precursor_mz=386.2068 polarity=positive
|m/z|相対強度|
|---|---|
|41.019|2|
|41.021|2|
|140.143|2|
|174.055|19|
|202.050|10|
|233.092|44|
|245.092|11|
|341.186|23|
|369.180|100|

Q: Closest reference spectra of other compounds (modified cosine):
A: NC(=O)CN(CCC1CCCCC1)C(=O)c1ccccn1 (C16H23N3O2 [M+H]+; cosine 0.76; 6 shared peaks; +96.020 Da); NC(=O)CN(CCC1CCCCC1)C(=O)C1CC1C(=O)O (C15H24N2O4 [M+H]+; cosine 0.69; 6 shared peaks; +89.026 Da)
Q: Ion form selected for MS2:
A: [M+H]+
Q: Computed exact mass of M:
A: 385.2002
Q: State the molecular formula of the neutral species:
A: C21H27N3O4
Q: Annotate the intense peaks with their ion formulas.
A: 369.180 C21H25N2O4+; 341.186 C20H25N2O3+; 245.092 C13H13N2O3+; 233.092 C12H13N2O3+; 202.050 C11H8NO3+; 174.055 C10H8NO2+
Q: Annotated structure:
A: C1CCCC(CCN(CC(N)=O)C(=O)CN2C(=O)c3ccc(C)cc3C2=O)C1
Q: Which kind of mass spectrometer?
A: Orbitrap ID-X
Q: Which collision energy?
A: NCE 15
